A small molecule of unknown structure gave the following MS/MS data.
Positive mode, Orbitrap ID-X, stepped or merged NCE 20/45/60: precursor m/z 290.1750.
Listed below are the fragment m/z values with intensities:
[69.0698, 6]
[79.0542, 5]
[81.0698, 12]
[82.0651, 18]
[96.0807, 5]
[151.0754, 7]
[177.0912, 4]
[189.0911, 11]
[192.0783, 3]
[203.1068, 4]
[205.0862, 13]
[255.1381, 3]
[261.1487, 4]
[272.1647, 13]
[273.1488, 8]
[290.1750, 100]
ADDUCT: [M+H]+
FORMULA: C17H23NO3
SMILES: COc1cc2c(cc1OC)C(=O)C(CC1CCNCC1)C2
